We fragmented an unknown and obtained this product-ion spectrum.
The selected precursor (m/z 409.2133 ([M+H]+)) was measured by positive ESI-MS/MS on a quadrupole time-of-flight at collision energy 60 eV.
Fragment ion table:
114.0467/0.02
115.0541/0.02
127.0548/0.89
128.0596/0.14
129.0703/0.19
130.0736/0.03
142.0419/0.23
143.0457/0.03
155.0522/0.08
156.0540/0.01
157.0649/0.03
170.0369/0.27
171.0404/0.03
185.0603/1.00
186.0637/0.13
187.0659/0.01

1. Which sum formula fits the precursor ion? C24H29N2O4+
2. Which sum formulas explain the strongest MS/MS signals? 185.0603 C12H9O2+, 170.0369 C11H6O2+, 142.0419 C10H6O+, 129.0703 C10H9+, 127.0548 C10H7+
3. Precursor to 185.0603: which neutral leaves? C12H20N2O2
4. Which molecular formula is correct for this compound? C24H28N2O4
5. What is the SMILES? COc1ccc(C(CNC(=O)c2cc3ccccc3cc2OC)N(C)C)cc1OC
